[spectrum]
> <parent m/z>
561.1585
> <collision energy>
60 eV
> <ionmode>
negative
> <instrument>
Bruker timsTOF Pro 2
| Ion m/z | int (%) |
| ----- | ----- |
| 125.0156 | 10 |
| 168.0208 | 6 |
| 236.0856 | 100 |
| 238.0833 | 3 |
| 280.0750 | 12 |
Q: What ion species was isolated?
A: [2M-H]-
Q: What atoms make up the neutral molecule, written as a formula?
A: C14H16ClNO3
Q: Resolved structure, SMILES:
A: Cc1ccc(C(=O)N2CCCC(C(=O)O)C2)cc1Cl
